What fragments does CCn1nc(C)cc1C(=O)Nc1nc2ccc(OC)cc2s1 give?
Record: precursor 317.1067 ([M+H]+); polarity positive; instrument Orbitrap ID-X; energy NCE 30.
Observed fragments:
mz | int
----- | -----
317.108 | 4
207.022 | 21
166.995 | 2
137.071 | 100
127.050 | 7
111.091 | 10
